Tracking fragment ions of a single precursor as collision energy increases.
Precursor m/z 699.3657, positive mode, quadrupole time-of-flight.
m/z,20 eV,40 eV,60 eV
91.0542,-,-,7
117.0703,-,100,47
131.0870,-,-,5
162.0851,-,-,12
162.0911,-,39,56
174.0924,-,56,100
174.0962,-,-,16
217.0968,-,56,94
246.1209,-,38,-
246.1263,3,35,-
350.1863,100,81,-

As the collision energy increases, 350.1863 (C21H24N3O2+) gives way to 174.0924 (C11H12NO+) as the dominant ion.
{"adduct": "[2M+H]+", "formula": "C21H23N3O2", "name": "N-{[4-(2-oxopyrrolidin-1-yl)phenyl]methyl}-2-phenylazetidine-1-carboxamide", "smiles": "O=C1CCCN1c1ccc(CNC(=O)N2CCC2c2ccccc2)cc1"}
